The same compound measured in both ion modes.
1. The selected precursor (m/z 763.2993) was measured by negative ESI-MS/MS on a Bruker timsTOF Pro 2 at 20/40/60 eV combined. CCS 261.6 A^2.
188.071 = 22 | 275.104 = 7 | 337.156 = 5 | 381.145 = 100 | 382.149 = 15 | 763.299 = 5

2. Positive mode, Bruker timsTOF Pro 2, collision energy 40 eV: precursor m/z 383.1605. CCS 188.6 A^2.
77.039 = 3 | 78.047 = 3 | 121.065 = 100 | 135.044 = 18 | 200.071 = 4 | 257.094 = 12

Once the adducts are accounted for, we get 382.1533 from 763.2993 as [2M-H]-, 382.1532 from 383.1605 as [M+H]+.
1. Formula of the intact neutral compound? C21H22N2O5
2. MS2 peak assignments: from the [M+H]+ precursor, 257.094 C14H13N2O3+, 200.071 C12H10NO2+, 135.044 C8H7O2+, 121.065 C8H9O+, 77.039 C6H5+
3. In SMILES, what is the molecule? COc1ccc(CN2CC(C(=O)NCc3cccc(C(=O)O)c3)CC2=O)cc1
